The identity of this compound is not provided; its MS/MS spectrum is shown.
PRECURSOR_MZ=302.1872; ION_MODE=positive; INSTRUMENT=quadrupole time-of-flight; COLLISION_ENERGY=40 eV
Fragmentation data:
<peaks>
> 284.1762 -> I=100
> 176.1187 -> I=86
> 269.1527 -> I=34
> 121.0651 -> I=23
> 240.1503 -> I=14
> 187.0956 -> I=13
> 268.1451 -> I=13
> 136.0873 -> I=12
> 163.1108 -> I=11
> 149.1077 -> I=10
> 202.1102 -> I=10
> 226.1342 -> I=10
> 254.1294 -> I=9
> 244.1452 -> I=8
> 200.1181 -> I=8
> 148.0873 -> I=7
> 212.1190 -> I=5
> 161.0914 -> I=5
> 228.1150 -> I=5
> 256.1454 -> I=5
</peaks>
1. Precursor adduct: [M+H]+
2. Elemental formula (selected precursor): C17H24N3O2+
3. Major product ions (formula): 284.1762 C17H22N3O+; 269.1527 C16H19N3O+; 176.1187 C10H14N3+
4. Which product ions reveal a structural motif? 121.0651 = methoxybenzyl
5. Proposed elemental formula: C17H23N3O2
6. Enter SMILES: COc1ccc(Cc2c(C)nc(NCC(C)O)nc2C)cc1
